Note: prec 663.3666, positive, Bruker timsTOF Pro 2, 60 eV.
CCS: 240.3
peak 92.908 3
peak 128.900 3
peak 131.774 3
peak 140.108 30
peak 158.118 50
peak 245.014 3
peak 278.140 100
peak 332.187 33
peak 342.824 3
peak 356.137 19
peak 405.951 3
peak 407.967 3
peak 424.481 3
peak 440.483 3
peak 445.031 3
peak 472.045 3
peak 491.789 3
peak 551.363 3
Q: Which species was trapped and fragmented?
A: [2M+H]+
Q: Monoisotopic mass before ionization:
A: 331.1784
Q: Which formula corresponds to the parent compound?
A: C19H25NO4
Q: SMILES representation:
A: C1(CCC(=O)O)CCCN(C(=O)c2ccccc2OCC2CC2)C1
